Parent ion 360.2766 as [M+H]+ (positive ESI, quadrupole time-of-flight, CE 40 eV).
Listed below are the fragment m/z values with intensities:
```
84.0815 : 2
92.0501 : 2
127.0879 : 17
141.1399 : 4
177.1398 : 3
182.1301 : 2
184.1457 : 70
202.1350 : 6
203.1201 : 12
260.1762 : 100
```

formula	C20H33N5O
smiles	N1(C(=O)NC(C)CN2CCN(C)CC2)CCC(Cc2cccnc2)CC1
